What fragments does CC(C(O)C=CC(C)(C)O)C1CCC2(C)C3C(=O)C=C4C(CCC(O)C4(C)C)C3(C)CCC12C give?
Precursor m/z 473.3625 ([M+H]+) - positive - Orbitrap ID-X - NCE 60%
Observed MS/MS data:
peak_mz	int [%]
107.0853	100
93.0696	92
119.0853	86
105.0696	73
95.0853	68
133.1010	67
81.0696	56
145.1010	54
